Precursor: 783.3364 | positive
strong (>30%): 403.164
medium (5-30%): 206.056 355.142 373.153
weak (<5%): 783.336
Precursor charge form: [2M+Na]+. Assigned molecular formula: C22H24N2O4. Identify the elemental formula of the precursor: C44H48N4NaO8+. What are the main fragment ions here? 403.164 C22H24N2NaO4+, 373.153 C21H22N2NaO3+, 355.142 C21H20N2NaO2+. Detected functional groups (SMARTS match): alcohol; methoxy; benzene ring; pyrazole. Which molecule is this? [3-(hydroxymethyl)-5-methoxy-2-({1-phenyl-1H,4H,5H,6H-cyclopenta[c]pyrazol-3-yl}methoxy)phenyl]methanol. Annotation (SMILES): OCc1cc(OC)cc(CO)c1OCc1nn(-c2ccccc2)c2c1CCC2. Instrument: Bruker timsTOF Pro 2. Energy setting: stepped 20/40/60 eV. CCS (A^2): 264.1.
